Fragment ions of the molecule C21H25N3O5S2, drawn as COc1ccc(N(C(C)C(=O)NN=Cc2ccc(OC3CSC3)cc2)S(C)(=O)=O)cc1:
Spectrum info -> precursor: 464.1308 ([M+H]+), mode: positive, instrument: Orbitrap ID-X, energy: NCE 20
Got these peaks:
385.145 <100> | 194.063 <8> | 150.091 <87> | 149.083 <2>
